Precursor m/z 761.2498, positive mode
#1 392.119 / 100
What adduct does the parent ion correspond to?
[2M+Na]+
What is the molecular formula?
C17H18F3N3O3
Annotated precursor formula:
C34H36F6N6NaO6+
MS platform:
Bruker timsTOF Pro 2
Collision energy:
20 eV
Collision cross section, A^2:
276.6
